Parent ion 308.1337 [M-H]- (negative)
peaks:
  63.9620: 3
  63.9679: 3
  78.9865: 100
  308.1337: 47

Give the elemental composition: C16H23NO3S
Major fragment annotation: 78.9865 CH3O2S-
Which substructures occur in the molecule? amide, sulfone, benzene ring
Elucidated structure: CC(C)(CCS(C)(=O)=O)NC(=O)C1CC1c1ccccc1
Name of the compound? (1S,2S)-N-(4-methanesulfonyl-2-methylbutan-2-yl)-2-phenylcyclopropane-1-carboxamide
Instrument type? Bruker timsTOF Pro 2
Collision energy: 20 eV
CCS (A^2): 176.9
